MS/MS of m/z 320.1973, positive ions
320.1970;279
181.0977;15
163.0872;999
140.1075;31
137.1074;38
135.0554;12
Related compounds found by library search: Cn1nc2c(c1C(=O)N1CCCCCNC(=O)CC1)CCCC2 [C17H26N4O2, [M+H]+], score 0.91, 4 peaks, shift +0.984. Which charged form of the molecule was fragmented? [M+H]+. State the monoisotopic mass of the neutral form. 319.1896. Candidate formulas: C17H25N3O3 (+1.4 ppm), C17H25F4N (-7.2 ppm), C14H29N3O3S (-9.2 ppm); 17 CHNOPSFCl formulas within 10 ppm. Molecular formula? C17H25N3O3. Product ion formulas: 163.0872 C9H11N2O+, 140.1075 C8H14NO+, 137.1074 C8H13N2+. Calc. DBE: 7. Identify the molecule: 3-cyclobutyl-N-[(1R,3R)-3-hydroxy-7-oxaspiro[3.5]nonan-1-yl]-1-methyl-1H-pyrazole-4-carboxamide. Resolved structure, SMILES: Cn1cc(C(=O)NC2CC(O)C23CCOCC3)c(C2CCC2)n1. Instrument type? Bruker timsTOF Pro 2. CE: 20 eV. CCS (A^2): 175.6.
